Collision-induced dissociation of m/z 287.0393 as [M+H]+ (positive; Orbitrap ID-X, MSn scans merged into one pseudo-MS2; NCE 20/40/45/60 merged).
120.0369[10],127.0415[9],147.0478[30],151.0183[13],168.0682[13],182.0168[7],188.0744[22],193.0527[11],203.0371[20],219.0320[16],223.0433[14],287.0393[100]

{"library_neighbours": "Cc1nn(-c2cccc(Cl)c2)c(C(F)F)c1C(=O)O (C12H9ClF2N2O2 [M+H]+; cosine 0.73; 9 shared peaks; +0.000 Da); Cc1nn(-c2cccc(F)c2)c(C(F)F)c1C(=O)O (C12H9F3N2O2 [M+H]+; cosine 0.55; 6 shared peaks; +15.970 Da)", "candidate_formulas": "C12H9ClF2N2O2 (-0.1 ppm), C7H15ClN4O2S2 (-1.6 ppm), C7H10Cl2F2N6 (+2.9 ppm), C8H7F5N4S (+3.0 ppm), C15H11ClN2S (-3.9 ppm); 26 CHNOPSFCl formulas within 5 ppm", "formula": "C12H9ClF2N2O2", "precursor_ion": "C12H10ClF2N2O2+", "fragments": "223.0433 C11H9ClFN2+; 219.0320 C11H8ClN2O+; 203.0371 C11H8ClN2+; 193.0527 C10H10ClN2+; 188.0744 C11H9FN2+", "smiles": "Cc1nn(-c2ccccc2Cl)c(C(F)F)c1C(=O)O"}
